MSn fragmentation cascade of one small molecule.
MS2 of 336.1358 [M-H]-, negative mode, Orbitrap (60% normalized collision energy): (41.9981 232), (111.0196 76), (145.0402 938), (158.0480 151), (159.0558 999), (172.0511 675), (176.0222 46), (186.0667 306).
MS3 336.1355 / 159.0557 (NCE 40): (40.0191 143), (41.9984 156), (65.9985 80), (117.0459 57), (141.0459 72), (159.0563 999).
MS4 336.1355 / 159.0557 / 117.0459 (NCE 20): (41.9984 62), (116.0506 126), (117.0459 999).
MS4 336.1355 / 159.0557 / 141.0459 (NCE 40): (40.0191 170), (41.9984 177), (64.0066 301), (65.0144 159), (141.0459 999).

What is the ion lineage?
C19H18N3O3-, minus C10H11NO2 gives C9H7N2O-, minus C2H2O gives C7H5N2-
C19H18N3O3-, minus C10H11NO2 gives C9H7N2O-, minus H2O gives C9H5N2-
Q: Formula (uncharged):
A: C19H19N3O3
Q: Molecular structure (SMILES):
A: O(C)Cc1cccc(C(=O)N(C)Cc2nc(=O)c3ccccc3[nH]2)c1
